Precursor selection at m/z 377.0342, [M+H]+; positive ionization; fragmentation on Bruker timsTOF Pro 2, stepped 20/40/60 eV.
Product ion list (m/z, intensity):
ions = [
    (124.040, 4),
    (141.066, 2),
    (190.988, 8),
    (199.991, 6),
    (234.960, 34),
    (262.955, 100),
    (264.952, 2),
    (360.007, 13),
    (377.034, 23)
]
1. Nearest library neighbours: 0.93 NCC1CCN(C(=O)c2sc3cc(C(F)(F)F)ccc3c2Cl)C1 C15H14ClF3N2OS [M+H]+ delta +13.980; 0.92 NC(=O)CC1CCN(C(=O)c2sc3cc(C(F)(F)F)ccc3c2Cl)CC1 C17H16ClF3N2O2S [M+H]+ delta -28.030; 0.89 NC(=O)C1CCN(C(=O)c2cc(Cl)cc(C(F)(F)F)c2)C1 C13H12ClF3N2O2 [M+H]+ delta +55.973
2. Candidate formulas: C15H12ClF3N2O2S (+2.4 ppm), C10H12N6O6S2 (+2.5 ppm), C9H11F3N4O7S (-8.3 ppm); 197 CHNOPSFCl formulas within 10 ppm
3. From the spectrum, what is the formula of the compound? C15H12ClF3N2O2S
4. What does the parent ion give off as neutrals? H3N (ammonia) to 360.007
5. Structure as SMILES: NC(=O)C1CCN(C(=O)c2sc3cc(C(F)(F)F)ccc3c2Cl)C1
6. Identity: 1-[3-chloro-6-(trifluoromethyl)-1-benzothiophene-2-carbonyl]pyrrolidine-3-carboxamide
